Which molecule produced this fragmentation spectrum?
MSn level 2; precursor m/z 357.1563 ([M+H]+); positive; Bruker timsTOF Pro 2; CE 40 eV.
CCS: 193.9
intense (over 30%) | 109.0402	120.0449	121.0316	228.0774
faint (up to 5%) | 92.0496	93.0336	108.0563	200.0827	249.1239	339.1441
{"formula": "C18H20N4O4", "smiles": "Cc1cc(C(=O)Nc2ccc(C(=O)N3CCC(C(=O)O)CC3)cc2)n[nH]1"}
